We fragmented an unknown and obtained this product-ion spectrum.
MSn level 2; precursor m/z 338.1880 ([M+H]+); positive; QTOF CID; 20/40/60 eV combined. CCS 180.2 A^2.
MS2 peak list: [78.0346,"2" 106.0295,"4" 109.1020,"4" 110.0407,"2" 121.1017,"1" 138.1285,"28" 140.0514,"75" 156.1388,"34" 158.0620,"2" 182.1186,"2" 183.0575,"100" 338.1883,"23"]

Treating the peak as [M+H]+ leaves a neutral of 338.1880 - 1.0073 = 337.1807 Da.
Of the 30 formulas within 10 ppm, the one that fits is C17H24FN3O3 (+1.6 ppm, RDBE 7).
Which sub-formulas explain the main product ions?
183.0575 C8H8FN2O2+, loss of C9H17NO
156.1388 C9H18NO+, loss of C8H7FN2O2
140.0514 C7H7FNO+, loss of C10H18N2O2
138.1285 C9H16N+, loss of C8H9FN2O3
109.1020 C8H13+, loss of C9H12FN3O3
Fragment-to-structure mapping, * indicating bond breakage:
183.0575 *C(=O)NCc1nccc(OC)c1F
156.1388 *N1CCC2(O)CCCCC2C1
140.0514 *Cc1nccc(OC)c1F
138.1285 *N1CCC2(*)CCCCC2C1
Candidate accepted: COc1ccnc(CNC(=O)N2CCC3(O)CCCCC3C2)c1F, C17H24FN3O3.
